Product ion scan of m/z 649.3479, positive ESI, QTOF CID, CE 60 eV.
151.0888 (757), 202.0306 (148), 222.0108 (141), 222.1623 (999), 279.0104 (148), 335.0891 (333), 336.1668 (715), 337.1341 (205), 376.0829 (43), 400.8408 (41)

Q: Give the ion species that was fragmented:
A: [2M+Na]+
Q: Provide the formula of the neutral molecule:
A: C18H23N3O2
Q: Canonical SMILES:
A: O=C(NCCCc1nc(C2CCCCC2)no1)c1ccccc1
